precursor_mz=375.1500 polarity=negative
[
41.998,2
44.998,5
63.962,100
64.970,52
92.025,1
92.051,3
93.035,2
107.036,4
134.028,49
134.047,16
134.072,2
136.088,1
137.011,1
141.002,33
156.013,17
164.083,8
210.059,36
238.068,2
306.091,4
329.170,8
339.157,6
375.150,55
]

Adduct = [M-H]-
Formula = C18H24N4O3S
Smiles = O=S(=O)(c1cccc(C(=O)NCCCc2cnn(C)c2)c1)N1CCCC1
Instrument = Orbitrap ID-X, MSn scans merged into one pseudo-MS2
Collision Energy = stepped or merged NCE 20/30/40/60
